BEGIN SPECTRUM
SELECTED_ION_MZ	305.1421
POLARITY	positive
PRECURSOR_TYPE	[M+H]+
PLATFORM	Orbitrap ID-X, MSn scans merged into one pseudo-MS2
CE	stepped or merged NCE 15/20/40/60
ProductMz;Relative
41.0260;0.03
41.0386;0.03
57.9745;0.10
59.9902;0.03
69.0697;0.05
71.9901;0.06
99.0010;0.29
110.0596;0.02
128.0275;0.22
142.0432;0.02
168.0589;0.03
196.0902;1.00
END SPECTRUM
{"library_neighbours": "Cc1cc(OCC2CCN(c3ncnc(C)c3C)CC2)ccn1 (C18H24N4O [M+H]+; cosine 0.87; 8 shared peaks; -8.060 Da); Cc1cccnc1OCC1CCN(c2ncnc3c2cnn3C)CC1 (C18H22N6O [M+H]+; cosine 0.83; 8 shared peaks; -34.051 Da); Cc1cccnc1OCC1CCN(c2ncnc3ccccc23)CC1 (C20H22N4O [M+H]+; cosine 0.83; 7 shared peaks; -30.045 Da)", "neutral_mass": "304.1358", "formula": "C15H20N4OS", "fragments": "196.0902 C9H14N3S+, 128.0275 C4H6N3S+, 99.0010 C3H3N2S+, 69.0697 C5H9+, 41.0386 C3H5+", "smiles": "Cc1cc(OCC2CCN(c3nnc(C)s3)CC2)ccn1"}
